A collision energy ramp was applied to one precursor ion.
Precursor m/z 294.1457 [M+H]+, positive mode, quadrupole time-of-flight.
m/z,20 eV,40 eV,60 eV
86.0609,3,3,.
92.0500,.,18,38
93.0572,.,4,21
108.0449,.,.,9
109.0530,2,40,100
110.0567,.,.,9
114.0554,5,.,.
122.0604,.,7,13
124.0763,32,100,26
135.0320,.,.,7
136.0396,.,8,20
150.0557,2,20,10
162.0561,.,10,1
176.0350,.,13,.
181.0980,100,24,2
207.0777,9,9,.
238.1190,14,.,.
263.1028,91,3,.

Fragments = 263.1028 C13H15N2O4+; 238.1190 C11H16N3O3+; 181.0980 C9H13N2O2+; 176.0350 C9H6NO3+; 162.0561 C9H8NO2+; 150.0557 C8H8NO2+; 124.0763 C7H10NO+; 122.0604 C7H8NO+
Formula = C14H19N3O4
Smiles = CCC(=O)NCC(=O)Nc1cc(C(=O)NC)ccc1OC
